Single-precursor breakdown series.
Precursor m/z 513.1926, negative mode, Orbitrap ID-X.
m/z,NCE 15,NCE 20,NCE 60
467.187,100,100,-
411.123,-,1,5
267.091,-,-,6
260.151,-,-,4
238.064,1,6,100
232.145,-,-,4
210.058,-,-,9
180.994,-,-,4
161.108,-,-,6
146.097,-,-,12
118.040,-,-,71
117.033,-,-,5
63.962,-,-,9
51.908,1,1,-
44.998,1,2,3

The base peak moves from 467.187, C23H27N6O3S-, at the lowest energy to 238.064, C10H12N3O2S-, at the highest.
- Note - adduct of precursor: [M+HCOO]-
- Which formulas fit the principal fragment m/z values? 467.187 C23H27N6O3S-, 238.064 C10H12N3O2S-, 146.097 C10H12N-, 118.040 C6H4N3-
- From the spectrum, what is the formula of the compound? C23H28N6O3S
- Give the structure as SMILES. CCC(C)n1nnc2cc(S(=O)(=O)N(C)CC(=O)NCCc3c[nH]c4ccccc34)ccc21
